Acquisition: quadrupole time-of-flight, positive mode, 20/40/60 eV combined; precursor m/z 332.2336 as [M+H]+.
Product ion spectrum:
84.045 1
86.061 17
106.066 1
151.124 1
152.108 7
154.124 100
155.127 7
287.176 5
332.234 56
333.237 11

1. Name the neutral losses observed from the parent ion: C2H7N (dimethylamine or ethylamine) to 287.176
2. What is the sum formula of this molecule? C19H29N3O2
3. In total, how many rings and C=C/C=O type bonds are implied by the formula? 7
4. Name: 4-(cyclobutylmethyl)-N-{3-[(dimethylamino)methyl]phenyl}morpholine-3-carboxamide
5. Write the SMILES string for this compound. N1(CC2CCC2)CCOCC1C(=O)Nc1cccc(CN(C)C)c1
